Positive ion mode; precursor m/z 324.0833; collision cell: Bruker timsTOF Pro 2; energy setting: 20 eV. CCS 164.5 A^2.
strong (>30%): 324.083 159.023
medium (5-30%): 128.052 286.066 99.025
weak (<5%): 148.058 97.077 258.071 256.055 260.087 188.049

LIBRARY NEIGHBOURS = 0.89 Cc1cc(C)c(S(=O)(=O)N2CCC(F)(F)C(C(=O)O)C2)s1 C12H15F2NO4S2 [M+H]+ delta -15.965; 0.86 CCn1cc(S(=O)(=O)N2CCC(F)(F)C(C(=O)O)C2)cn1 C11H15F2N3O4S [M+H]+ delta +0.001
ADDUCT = [M+H]+
FORMULA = C11H15F2N3O4S
FRAGMENTS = 286.066 C11H13FN3O3S+, 148.058 C6H8F2NO+, 97.077 C5H9N2+
SMILES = Cc1nn(C)cc1S(=O)(=O)N1CCC(F)(F)C(C(=O)O)C1
